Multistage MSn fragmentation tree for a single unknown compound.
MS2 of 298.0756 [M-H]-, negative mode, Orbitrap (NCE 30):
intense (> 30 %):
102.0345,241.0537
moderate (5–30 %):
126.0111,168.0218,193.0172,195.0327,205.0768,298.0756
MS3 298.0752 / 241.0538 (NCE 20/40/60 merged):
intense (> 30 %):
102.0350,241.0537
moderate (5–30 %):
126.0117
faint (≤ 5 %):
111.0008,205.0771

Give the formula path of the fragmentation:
C16H13ClN3O-, minus C2H3NO gives C14H10ClN2-
- Formula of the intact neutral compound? C16H14ClN3O
- 2D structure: N(C)C(=O)c1cc(Cl)ccc1NCc1ccc(C#N)cc1
